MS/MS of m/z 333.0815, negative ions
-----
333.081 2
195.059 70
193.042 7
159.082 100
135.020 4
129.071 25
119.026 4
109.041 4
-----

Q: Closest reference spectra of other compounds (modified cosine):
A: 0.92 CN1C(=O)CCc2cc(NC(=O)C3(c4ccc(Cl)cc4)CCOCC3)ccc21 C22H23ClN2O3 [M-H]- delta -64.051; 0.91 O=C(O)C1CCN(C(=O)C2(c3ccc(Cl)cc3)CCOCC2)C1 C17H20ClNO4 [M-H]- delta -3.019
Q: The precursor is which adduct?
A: [M-H]-
Q: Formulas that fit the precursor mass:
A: C17H16ClFN2O2 (+1.0 ppm), C13H9F3N8 (-4.3 ppm), C9H21Cl2FN6S (-6.5 ppm), C10H10F4N8O (-7.8 ppm); 86 CHNOPSFCl formulas within 10 ppm
Q: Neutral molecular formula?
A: C17H16ClFN2O2
Q: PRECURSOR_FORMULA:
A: C17H15ClFN2O2-
Q: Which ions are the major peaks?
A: 193.042 C9H6FN2O2-; 159.082 C11H11O-; 129.071 C10H9-; 119.026 C6H3N2O-
Q: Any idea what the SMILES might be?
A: O=C(Nc1ccncc1F)C1(c2ccc(Cl)cc2)CCOCC1
Q: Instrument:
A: Bruker timsTOF Pro 2
Q: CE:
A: 40 eV
Q: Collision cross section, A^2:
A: 176.1
